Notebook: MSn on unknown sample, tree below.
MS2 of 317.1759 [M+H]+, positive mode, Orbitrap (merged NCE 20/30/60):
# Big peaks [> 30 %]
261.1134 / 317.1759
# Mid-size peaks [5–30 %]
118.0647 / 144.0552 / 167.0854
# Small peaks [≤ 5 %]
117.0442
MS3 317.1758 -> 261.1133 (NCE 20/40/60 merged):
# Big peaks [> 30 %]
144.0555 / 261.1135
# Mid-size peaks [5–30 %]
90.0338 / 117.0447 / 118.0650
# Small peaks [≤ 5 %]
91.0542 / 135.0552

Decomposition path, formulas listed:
C20H21N4+ -(C4H8)-> C16H13N4+
Formula: C20H20N4
Smiles: CCC(C)n1c(-c2ccc(C)cc2)nc2nc3ccccc3nc21
